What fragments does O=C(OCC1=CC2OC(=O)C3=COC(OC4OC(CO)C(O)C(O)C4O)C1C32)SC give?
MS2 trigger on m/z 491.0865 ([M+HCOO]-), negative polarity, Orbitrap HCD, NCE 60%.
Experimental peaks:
44.998(46%) [CHO2-]
46.996(9%) [CH3S-]
59.013(18%) [C2H3O2-]
67.019(11%) [C4H3O-]
71.013(5%) [C3H3O2-]
91.055(7%) [C7H7-]
119.050(33%) [C8H7O-]
121.066(2%) [C8H9O-]
129.034(4%) [C9H5O-]
147.045(100%) [C9H7O2-]
